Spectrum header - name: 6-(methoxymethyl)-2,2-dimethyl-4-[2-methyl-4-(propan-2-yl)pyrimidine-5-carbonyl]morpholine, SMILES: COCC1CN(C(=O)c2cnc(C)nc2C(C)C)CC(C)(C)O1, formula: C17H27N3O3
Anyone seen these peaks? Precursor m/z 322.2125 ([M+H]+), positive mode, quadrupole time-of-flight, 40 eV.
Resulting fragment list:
94.066; 27 / 96.081; 12
122.060; 17 / 124.076; 14
135.092; 8 / 145.076; 12
163.087; 100 / 165.103; 22
